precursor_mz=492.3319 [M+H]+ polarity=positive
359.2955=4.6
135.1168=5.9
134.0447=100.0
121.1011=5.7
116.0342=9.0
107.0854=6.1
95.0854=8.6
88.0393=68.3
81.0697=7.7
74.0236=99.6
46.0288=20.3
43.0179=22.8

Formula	C28H45NO6
Precursor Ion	C28H46NO6+
Fragments	134.0447 C4H8NO4+, 88.0393 C3H6NO2+, 74.0236 C2H4NO2+, 46.0288 CH4NO+, 43.0179 C2H3O+
Groups	carboxylic acid; ester; primary amine; steroid-type tetracycle
Name	alpha-2,3-sialyltransferase-IN-1
Smiles	CC(CCC(=O)O)C1CCC2C3CCC4CC(OC(=O)C(N)CC(=O)O)CCC4(C)C3CCC12C
Instrument	Orbitrap ID-X, MSn scans merged into one pseudo-MS2
Collision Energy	merged NCE 15/20/40/60
